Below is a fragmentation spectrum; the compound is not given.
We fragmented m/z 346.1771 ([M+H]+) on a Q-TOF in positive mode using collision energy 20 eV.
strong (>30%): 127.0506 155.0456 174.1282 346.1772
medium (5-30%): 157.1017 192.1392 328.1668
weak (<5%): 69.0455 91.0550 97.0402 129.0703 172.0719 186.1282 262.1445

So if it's [M+H]+, the molecule itself is 346.1771 - 1.0073 = 345.1698 Da.
Filtering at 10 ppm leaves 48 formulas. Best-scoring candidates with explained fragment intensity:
C15H24FN3O5 -0.5 ppm, 84%
C18H23N3O4 +2.8 ppm, 98%
C12H24N7O3P +5.8 ppm, 92%
C15H27N3O4S -7.0 ppm, 84%
C11H20FN9O3 +7.3 ppm, 90%
Consensus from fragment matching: C18H23N3O4 (+2.8 ppm error, RDBE 9).
So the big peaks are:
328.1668 C18H22N3O3+, loss of water (H2O)
192.1392 C12H18NO+, loss of C6H6N2O3
186.1282 C13H16N+, loss of C5H8N2O4
174.1282 C12H16N+, loss of C6H8N2O4
157.1017 C12H13+, loss of C6H11N3O4
155.0456 C6H7N2O3+, loss of C12H17NO
127.0506 C5H7N2O2+, loss of C13H17NO2
97.0402 C4H5N2O+, loss of C14H19NO3
91.0550 C7H7+, loss of C11H17N3O4
Pieces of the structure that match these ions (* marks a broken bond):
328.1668 *CC1(c2ccccc2)CCCN(C(=O)COCc2nc(C)no2)C1
192.1392 *N1CCCC(CO)(c2ccccc2)C1
174.1282 *CC1(c2ccccc2)CCCN(*)C1
155.0456 *C(=O)COCc1nc(C)no1
The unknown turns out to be 1-[3-(hydroxymethyl)-3-phenylpiperidin-1-yl]-2-[(3-methyl-1,2,4-oxadiazol-5-yl)methoxy]ethan-1-one; its formula is C18H23N3O4 and its SMILES is Cc1noc(COCC(=O)N2CCCC(CO)(c3ccccc3)C2)n1.
